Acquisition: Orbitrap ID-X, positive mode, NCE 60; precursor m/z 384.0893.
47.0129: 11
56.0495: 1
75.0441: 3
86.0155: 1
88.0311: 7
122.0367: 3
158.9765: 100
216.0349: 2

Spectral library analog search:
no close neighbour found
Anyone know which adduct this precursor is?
[M+H]+
Based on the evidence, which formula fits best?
C15H24Cl2NO4P
Which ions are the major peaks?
158.9765 C7H5Cl2+, 88.0311 C3H7NP+
Can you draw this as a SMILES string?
CCOC(OCC)P(=O)(O)CCCNCc1ccc(Cl)c(Cl)c1
